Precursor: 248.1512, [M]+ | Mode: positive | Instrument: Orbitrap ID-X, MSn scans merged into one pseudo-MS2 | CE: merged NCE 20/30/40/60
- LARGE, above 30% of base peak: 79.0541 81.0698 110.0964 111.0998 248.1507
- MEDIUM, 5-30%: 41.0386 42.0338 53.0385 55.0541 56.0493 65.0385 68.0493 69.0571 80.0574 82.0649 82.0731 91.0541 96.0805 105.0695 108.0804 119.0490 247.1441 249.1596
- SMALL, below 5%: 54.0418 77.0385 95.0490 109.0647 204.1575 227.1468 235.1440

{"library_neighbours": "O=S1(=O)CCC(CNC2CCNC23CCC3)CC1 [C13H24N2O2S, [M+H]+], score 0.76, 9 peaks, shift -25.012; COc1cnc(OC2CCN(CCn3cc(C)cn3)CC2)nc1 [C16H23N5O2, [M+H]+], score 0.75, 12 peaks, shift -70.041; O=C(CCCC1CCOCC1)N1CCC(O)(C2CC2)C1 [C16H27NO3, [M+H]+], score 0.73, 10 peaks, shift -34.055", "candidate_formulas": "C9H21ClN6 (+0.5 ppm), C14H20N2O2 (-2.9 ppm), C7H17FN8O (+3.3 ppm)", "formula": "C14H20N2O2", "smiles": "Cc1cc(C(=O)O)c(C)n1C1CN2CCC1CC2"}
